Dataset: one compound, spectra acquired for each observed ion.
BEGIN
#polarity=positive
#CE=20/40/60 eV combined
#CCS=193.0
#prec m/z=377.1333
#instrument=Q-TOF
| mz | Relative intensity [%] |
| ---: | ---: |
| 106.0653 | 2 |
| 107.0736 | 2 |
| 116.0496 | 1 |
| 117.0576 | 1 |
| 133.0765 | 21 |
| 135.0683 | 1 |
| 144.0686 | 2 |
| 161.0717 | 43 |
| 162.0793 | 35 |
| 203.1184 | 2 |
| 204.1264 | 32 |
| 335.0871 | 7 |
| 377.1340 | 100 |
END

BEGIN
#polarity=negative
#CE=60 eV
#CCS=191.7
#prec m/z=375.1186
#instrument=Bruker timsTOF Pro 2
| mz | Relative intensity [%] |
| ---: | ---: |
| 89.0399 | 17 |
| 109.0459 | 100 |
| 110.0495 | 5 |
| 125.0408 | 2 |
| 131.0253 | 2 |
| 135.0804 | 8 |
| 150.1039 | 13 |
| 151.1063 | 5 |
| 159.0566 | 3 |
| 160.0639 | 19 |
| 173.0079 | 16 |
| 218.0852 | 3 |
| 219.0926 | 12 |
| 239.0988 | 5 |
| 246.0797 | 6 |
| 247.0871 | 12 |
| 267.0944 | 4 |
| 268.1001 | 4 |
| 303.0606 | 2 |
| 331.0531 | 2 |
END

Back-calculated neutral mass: 376.1260 from 377.1333 as [M+H]+; 376.1259 from 375.1186 as [M-H]-.
{"formula": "C19H21FN2O3S", "fragments": "from the [M-H]- precursor, 173.0079 C7H6FO2S-, 160.0639 C9H8N2O-, 109.0459 C7H6F-, 89.0399 C7H5-", "smiles": "CCCN1C(=O)CCc2cc(NS(=O)(=O)c3c(C)cccc3F)ccc21"}
